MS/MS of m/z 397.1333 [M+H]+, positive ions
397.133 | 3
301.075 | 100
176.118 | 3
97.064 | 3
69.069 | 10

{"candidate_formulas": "C20H20N4O3S (+1.0 ppm), C15H21ClN8OS (+3.2 ppm), C11H27Cl2FN6O2S (-4.3 ppm); 89 CHNOPSFCl formulas within 5 ppm", "formula": "C20H20N4O3S", "smiles": "Cc1cc(NC(=O)C2CCCC2)n(-c2nc(-c3ccc4c(c3)OCO4)cs2)n1", "instrument": "Orbitrap ID-X", "collision_energy": "20% (normalized)"}
